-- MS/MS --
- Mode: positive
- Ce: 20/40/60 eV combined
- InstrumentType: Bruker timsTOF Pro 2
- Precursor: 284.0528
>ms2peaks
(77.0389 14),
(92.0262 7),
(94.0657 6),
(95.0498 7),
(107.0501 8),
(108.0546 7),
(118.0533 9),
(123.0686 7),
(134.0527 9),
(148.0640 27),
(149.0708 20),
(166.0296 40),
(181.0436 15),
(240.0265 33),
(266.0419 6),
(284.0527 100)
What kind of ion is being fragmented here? [M+H]+
Formula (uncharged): C11H13N3O2S2
Propose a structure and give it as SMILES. COc1cccc(Nc2nnc(SCCO)s2)c1
